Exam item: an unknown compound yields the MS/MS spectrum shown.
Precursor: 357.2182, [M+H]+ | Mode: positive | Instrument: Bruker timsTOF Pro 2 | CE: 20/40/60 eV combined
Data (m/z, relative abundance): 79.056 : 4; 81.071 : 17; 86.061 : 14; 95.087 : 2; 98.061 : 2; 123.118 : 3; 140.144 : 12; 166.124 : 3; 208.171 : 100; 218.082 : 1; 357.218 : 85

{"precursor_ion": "C21H29N2O3+", "fragments": "208.171 C13H22NO+, 140.144 C9H18N+, 86.061 C4H8NO+, 81.071 C6H9+, 79.056 C6H7+", "formula": "C21H28N2O3", "rdbe": "9", "smiles": "c1(C#N)ccc(OCCCC(=O)N2CCCC3CCCCC32)c(OC)c1"}
